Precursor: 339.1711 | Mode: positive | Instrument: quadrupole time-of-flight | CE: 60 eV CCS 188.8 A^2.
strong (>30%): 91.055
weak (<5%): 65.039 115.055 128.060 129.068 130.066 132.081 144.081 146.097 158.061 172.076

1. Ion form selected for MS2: [M+H]+
2. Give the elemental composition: C20H22N2O3
3. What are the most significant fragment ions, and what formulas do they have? 146.097 C10H12N+; 91.055 C7H7+
4. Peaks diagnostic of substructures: 91.055 = benzyl/tropylium
5. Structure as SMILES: O=C(Nc1ccc2c(c1)CCC2)C(=O)N(CCO)Cc1ccccc1
